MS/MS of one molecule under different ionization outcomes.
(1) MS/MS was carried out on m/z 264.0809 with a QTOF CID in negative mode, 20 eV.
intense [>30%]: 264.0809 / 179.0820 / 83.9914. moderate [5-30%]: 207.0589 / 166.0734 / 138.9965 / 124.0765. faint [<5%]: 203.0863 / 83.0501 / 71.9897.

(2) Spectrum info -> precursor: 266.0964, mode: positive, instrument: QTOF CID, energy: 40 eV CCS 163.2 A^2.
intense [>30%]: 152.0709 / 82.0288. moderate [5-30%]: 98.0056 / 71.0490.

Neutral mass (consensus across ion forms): 265.0882 from 264.0809 as [M-H]-; 265.0891 from 266.0964 as [M+H]+
Write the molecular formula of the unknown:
C12H15N3O2S
Determine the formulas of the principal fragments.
from the [M-H]- precursor, 179.0820 C9H11N2O2-, 166.0734 C8H10N2O2-, 138.9965 C5H3N2OS-, 124.0765 C7H10NO-, 83.9914 C3H2NS-
SMILES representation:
Cc1noc(C(C)C)c1C(=O)NCc1nccs1
